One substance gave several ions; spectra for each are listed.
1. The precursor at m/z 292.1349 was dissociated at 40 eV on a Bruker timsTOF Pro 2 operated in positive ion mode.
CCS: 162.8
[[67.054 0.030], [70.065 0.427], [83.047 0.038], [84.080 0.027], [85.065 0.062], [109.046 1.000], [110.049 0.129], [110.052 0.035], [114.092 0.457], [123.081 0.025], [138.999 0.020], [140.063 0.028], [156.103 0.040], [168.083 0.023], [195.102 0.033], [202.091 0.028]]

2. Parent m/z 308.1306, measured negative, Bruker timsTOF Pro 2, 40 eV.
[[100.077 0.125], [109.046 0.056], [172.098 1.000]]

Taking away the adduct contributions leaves 309.1382 from 292.1349 as [M+H-H2O]+, 309.1379 from 308.1306 as [M-H]-.
{"formula": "C16H20FNO4", "fragments": "from the [M+H-H2O]+ precursor, 156.103 C8H14NO2+; 114.092 C6H12NO+; 109.046 C7H6F+; 85.065 C5H9O+; 70.065 C4H8N+", "smiles": "c1cc(CC(=O)N(CCC(=O)O)C2CCOCC2)ccc1F", "name": "3-[2-(4-fluorophenyl)-N-(oxan-4-yl)acetamido]propanoic acid"}
